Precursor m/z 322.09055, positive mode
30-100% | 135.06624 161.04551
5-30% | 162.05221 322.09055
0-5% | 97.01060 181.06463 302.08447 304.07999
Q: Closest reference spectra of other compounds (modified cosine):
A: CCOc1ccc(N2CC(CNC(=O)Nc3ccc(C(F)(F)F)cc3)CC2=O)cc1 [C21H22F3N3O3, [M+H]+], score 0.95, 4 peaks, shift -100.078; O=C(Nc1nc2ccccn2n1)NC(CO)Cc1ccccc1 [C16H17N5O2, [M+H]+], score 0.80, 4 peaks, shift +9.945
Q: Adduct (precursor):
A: [M+H]+
Q: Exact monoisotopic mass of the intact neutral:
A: 321.0837
Q: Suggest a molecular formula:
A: C14H10F3N5O
Q: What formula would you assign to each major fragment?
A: 162.05221 C7H7F3N+; 161.04551 C7H5N4O+; 135.06624 C6H7N4+
Q: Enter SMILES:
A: O=C(Nc1cccc(C(F)(F)F)c1)Nc1cccn2ncnc12
Q: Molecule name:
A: 3-{[1,2,4]TRIAZOLO[1,5-A]PYRIDIN-8-YL}-1-[3-(TRIFLUOROMETHYL)PHENYL]UREA
Q: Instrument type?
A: Orbitrap ID-X
Q: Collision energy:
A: NCE 30%
